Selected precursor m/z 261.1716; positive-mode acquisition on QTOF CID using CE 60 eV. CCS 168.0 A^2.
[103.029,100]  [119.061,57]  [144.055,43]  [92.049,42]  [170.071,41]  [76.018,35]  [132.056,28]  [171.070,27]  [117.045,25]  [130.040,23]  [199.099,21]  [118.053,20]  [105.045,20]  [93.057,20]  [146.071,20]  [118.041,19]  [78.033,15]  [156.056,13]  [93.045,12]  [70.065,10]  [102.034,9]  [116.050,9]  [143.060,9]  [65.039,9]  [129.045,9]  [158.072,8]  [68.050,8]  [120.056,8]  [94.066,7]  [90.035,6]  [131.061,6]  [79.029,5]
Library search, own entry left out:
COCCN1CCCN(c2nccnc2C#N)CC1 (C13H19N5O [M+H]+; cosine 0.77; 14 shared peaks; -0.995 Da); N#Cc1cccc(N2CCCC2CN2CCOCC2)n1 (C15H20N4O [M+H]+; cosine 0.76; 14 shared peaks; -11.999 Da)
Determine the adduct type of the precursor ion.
[M+H]+
exact_mass_neutral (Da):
260.1637
Formula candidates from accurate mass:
C14H20N4O (+2.4 ppm), C12H25N2O2P (-4.0 ppm), C9H20F4N4 (+7.4 ppm), C13H24O5 (+7.5 ppm); 8 CHNOPSFCl formulas within 10 ppm
Which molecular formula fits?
C14H20N4O
Fragment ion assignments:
144.055 C8H6N3+; 119.061 C7H7N2+; 103.029 C6H3N2+
Q: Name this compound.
5-[4-(2-hydroxypropyl)-2-methylpiperazin-1-yl]pyridine-2-carbonitrile
Candidate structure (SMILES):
C1CN(CC(C)O)CC(C)N1c1ccc(C#N)nc1
